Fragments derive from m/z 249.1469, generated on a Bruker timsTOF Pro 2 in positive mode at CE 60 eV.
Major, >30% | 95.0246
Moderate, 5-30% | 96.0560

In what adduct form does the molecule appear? [M+H]+
Chemical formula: C11H16N6O
Main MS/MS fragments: 96.0560 C4H6N3+, 95.0246 C4H3N2O+
Structure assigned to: 1-(propan-2-yl)-N-[1-(1H-1,2,4-triazol-3-yl)ethyl]-1H-pyrazole-3-carboxamide
Please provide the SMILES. CC(NC(=O)c1ccn(C(C)C)n1)c1nc[nH]n1
